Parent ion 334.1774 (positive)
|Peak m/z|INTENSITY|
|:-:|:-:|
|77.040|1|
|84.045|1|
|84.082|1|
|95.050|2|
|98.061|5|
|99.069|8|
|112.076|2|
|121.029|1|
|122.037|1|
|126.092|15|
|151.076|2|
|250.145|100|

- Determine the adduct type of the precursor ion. [M+H]+
- Based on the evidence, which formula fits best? C17H23N3O4
- Resolved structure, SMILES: COc1ccccc1OCCN1CCOC(C)C1c1nc(C)no1
- Instrument: Bruker timsTOF Pro 2
- Which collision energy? stepped 20/40/60 eV
- CCS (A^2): 169.1
